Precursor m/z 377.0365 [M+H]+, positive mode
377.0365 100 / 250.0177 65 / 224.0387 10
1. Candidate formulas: C17H11Cl2FN4O (-0.5 ppm), C17H10ClF5O2 (+0.7 ppm), C24H9O3P (+0.8 ppm), C14H7F2N6O3P (+1.8 ppm), C17H7F3N2O5 (-3.9 ppm); 104 CHNOPSFCl formulas within 5 ppm
2. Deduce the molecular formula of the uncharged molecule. C17H11Cl2FN4O
3. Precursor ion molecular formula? C17H12Cl2FN4O+
4. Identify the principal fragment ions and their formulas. 250.0177 C11H6ClFN3O+, 224.0387 C10H8ClFN3+
5. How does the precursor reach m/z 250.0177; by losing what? C6H6ClN
6. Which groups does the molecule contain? amide; aniline nitrogen; benzene ring; pyrimidine; aryl fluoride; aryl chloride
7. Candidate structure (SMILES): Clc1ccccc1NC(=O)c1ccc(Nc2nc(Cl)ncc2F)cc1
8. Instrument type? Orbitrap ID-X
9. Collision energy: NCE 20%
